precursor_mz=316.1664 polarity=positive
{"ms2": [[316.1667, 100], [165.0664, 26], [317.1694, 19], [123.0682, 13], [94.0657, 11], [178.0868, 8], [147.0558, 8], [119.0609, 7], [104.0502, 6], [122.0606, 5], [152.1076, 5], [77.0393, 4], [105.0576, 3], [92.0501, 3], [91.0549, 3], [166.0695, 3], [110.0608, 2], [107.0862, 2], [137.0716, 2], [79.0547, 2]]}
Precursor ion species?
[M+H]+
Q: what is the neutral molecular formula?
C17H21N3O3
Detected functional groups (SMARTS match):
amide; pyridine
Structure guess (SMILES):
Cc1cc(CNC(=O)c2noc3c2CC(C)(C)CC3)cc(=O)[nH]1
Instrument:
Bruker timsTOF Pro 2
Which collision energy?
20/40/60 eV combined
CCS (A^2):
187.5
